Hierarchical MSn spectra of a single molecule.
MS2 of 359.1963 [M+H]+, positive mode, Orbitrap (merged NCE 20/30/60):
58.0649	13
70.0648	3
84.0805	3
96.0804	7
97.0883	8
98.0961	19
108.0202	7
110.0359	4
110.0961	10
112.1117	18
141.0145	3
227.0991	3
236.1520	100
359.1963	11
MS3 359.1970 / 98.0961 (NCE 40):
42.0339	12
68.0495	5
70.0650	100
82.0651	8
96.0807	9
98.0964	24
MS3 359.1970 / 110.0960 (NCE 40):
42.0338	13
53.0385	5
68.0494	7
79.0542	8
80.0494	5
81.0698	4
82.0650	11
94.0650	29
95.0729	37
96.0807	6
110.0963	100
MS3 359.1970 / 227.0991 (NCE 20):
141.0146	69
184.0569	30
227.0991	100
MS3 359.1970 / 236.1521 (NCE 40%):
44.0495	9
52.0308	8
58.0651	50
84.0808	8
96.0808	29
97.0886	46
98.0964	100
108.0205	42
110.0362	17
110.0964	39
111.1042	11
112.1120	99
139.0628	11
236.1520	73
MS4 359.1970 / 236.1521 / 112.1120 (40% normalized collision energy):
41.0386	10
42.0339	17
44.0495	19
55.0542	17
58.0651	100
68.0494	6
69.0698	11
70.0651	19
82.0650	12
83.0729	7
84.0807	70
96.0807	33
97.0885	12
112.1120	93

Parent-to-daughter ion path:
C20H27N2O4+, minus C14H15NO4 gives C6H12N+
C20H27N2O4+, minus C13H15NO4 gives C7H12N+
C20H27N2O4+, minus C7H7O2 gives C13H20N2O2+, minus C6H6NO2 gives C7H14N+
State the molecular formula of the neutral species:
C20H26N2O4
Any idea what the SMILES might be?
COc1ccccc1OCc1ccc(C(=O)NCC2CCCN(C)C2)o1
